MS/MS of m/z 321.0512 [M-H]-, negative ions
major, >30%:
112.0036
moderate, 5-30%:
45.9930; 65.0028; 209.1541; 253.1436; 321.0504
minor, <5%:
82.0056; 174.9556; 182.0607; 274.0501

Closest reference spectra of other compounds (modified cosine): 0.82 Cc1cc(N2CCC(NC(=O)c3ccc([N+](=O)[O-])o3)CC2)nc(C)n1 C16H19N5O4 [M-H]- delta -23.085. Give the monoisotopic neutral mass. 322.0590. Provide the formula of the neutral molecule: C17H10N2O5. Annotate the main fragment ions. 112.0036 C4H2NO3-, 65.0028 C4HO-, 45.9930 NO2-. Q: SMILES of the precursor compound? O=C(Nc1ccc2c(c1)oc1ccccc12)c1ccc([N+](=O)[O-])o1. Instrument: Orbitrap ID-X. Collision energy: NCE 20%.
